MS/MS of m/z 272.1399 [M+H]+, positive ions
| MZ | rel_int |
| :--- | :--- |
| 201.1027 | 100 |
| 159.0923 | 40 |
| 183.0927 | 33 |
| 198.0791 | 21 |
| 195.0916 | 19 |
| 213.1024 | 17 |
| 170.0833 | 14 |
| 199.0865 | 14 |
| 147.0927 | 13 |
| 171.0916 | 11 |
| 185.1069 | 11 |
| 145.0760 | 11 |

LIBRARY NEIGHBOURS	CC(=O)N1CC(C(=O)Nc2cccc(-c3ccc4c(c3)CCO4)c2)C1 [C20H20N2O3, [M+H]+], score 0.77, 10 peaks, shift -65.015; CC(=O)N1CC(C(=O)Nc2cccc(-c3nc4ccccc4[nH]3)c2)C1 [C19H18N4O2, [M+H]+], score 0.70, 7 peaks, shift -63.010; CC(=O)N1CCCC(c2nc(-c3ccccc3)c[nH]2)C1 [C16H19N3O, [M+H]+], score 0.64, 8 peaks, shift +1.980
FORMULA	C15H17N3O2
FRAGMENTS	201.1027 C12H13N2O+; 183.0927 C12H11N2+; 159.0923 C10H11N2+
SMILES	CC(=O)N1CC(C(=O)Nc2ccc3[nH]c(C)cc3c2)C1
INSTRUMENT	Bruker timsTOF Pro 2
COLLISION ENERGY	40 eV
CCS	162.1
